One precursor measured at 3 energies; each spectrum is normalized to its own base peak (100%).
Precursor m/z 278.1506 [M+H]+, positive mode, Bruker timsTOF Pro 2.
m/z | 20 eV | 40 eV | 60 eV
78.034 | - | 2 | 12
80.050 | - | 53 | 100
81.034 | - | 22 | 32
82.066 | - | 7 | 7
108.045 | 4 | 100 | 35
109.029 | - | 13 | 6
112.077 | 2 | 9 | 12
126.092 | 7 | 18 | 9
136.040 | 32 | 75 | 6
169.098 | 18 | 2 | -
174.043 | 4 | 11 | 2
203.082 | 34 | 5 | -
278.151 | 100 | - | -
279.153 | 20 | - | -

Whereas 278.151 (C14H20N3O3+) is the most intense fragment under gentle conditions, 80.050 (C5H6N+) prevails under harsh ones.
1. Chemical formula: C14H19N3O3
2. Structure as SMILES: CN1CCOC2CN(C(=O)c3ocnc3C3CC3)CC21
